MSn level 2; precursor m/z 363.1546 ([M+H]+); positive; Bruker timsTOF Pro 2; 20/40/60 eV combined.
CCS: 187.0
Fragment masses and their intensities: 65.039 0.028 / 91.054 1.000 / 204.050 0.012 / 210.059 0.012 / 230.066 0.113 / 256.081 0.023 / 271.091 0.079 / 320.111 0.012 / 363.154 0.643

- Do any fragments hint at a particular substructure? 91.054 = benzyl/tropylium
- Formula: C17H17F3N6
- What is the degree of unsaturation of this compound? 11
- Give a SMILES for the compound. FC(F)(F)c1nc(N2CCN(Cc3ccccc3)CC2)c2nc[nH]c2n1
- Identify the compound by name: 6-(4-benzylpiperazin-1-yl)-2-(trifluoromethyl)-9H-purine
